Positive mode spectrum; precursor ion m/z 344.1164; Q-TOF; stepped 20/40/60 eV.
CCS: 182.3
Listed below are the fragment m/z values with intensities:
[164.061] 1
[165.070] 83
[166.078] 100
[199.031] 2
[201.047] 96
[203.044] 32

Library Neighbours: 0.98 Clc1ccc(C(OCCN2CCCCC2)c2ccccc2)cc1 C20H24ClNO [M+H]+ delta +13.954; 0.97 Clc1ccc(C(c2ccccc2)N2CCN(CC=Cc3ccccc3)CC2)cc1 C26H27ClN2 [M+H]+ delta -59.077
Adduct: [M+H]+
Formula: C18H18ClN3O2
Smiles: O=C(CNC(c1ccccc1)c1cccc(Cl)c1)N1CCNC1=O
